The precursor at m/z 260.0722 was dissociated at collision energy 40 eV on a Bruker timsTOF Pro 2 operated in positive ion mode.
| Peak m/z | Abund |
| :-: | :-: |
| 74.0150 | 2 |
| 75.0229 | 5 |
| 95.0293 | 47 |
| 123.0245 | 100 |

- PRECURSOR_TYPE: [M+H]+
- Determine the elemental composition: C14H10FNO3
- Can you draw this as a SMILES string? O=C(O)c1cccc(NC(=O)c2ccc(F)cc2)c1
- Assigned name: 3-(4-fluorobenzamido)benzoic acid
